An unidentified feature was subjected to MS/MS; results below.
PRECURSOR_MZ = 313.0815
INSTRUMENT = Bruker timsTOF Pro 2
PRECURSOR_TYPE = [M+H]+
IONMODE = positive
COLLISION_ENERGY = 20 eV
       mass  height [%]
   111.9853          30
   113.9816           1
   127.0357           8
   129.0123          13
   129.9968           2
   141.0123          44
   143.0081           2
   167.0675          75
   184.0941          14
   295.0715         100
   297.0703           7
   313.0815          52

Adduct [M+H]+ -> M = 313.0815 - 1.0073 = 312.0742 Da
Got 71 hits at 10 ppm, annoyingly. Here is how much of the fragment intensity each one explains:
C14H14F2N2O2S -0.6 ppm, 98%
C10H21N2O3PS2 +3.5 ppm, 98%
C11H15F3N2O3S -4.2 ppm, 98%
The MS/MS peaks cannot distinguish C14H14F2N2O2S from C10H21N2O3PS2. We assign C14H14F2N2O2S (-0.6 ppm error, RDBE 8).
Here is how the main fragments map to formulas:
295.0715 C14H13F2N2OS+, loss of water (H2O)
184.0941 C10H12F2N+, loss of C4H3NO2S
167.0675 C10H9F2+, loss of C4H6N2O2S
127.0357 C7H5F2+, loss of C7H10N2O2S
111.9853 C4H2NOS+, loss of C10H13F2NO
Explained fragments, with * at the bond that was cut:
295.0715 *CC(CNC(=O)c1cscn1)Cc1ccc(F)c(F)c1
184.0941 *CC(CN*)Cc1ccc(F)c(F)c1
167.0675 *CC(C*)Cc1ccc(F)c(F)c1
127.0357 *Cc1ccc(F)c(F)c1
All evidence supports C14H14F2N2O2S with the connectivity O=C(NCC(CO)Cc1ccc(F)c(F)c1)c1cscn1.
